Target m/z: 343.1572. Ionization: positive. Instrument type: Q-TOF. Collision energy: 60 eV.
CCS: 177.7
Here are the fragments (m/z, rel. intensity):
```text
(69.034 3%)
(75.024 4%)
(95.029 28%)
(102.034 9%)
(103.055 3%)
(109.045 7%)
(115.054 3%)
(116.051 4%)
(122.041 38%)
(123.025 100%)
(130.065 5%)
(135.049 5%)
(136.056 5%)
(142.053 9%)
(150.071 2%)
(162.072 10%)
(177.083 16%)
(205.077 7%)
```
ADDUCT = [M+H]+
PRECURSOR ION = C18H20FN4O2+
FRAGMENTS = 205.077 C11H10FN2O+; 177.083 C10H10FN2+; 142.053 C9H6N2+; 109.045 C7H6F+; 95.029 C6H4F+
DIAGNOSTIC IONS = 109.045 = fluorobenzyl
FORMULA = C18H19FN4O2
GROUPS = amide; nitrile; benzene ring; aryl fluoride
SMILES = C(=O)(N1CC(C)(c2nnc(-c3ccccc3F)o2)C1)C(C)(C#N)CC
